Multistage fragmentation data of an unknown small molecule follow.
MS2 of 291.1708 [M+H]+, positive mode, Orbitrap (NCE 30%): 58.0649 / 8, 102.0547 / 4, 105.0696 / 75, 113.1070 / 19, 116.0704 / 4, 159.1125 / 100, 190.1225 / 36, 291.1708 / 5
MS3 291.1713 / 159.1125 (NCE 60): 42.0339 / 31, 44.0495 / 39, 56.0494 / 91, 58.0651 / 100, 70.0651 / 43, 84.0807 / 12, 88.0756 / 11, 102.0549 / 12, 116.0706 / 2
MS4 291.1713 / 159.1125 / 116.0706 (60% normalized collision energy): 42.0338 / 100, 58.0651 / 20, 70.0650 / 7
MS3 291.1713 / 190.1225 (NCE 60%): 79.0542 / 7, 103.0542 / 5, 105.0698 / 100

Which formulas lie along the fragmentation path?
C16H23N2O3+, minus C9H8O gives C7H15N2O2+, minus C2H5N gives C5H10NO2+
C16H23N2O3+, minus C4H7NO2 gives C12H16NO+
{"formula": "C16H22N2O3", "smiles": "CC(C(=O)N1CCCN(CC(=O)O)CC1)c1ccccc1"}
